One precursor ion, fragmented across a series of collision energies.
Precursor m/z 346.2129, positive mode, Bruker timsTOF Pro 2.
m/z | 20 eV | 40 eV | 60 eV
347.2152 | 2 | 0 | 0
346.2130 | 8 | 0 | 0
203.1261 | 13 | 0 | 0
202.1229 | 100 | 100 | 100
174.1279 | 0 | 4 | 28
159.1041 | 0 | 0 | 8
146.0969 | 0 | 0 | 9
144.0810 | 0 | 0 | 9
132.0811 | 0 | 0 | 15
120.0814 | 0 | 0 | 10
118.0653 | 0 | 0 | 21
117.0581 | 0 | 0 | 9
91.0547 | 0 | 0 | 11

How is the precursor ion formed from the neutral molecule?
[M+H]+
Dominant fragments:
202.1229 C13H16NO+, 174.1279 C12H16N+, 132.0811 C9H10N+, 120.0814 C8H10N+, 118.0653 C8H8N+
From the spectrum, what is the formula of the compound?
C19H27N3O3
Structure, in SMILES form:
COCC(=O)NC1CN(C(=O)c2ccc(N3CCCCCC3)cc2)C1
